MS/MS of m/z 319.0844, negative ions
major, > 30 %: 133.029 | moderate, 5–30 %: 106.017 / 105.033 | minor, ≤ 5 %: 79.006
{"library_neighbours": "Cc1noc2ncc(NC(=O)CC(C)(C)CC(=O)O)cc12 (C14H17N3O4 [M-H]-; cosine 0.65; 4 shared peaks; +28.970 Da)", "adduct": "[M-H]-", "candidate_formulas": "C17H12N4O3 (+2.3 ppm), C9H13F5N4O3 (+2.8 ppm), C16H17ClN2O3 (-3.4 ppm); 72 CHNOPSFCl formulas within 10 ppm", "formula": "C17H12N4O3", "rdbe": "14", "smiles": "Cn1c(-c2nc(-c3ccc(=O)[nH]c3)no2)cc2ccccc2c1=O", "instrument": "Bruker timsTOF Pro 2", "collision_energy": "60 eV", "ccs": "185.9"}
